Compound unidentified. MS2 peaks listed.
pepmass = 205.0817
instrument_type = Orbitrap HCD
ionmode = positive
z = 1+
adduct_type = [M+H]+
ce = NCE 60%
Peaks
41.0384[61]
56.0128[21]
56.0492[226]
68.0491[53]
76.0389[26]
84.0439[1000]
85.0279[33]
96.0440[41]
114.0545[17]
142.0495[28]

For [M+H]+ the neutral molecule weighs 205.0817 - 1.0073 = 204.0744.
Note: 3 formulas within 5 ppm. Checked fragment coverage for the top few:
C7H12N2O5 -1.0 ppm, 100%
C10H17ClS +2.3 ppm, 4%
C13H10F2 -3.1 ppm, 4%
The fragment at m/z 84.0439 argues against C13H10F2, since only C7H12N2O5 gives a fit, namely C4H6NO+.
Chosen: C7H12N2O5. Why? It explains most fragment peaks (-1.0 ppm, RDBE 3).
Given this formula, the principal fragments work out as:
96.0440 C5H6NO+, loss of C2H7NO4
84.0439 C4H6NO+, loss of C3H7NO4
68.0491 C4H6N+, loss of C3H7NO5
56.0492 C3H6N+, loss of C4H7NO5
41.0384 C3H5+, loss of C4H8N2O5
Substructure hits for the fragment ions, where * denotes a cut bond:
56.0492 *CCC(*)N
Which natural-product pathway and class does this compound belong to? Amino acids and Peptides > Small peptides
Assigned: gamma-Glu-Gly / C7H12N2O5 / NC(CCC(=O)NCC(=O)O)C(=O)O
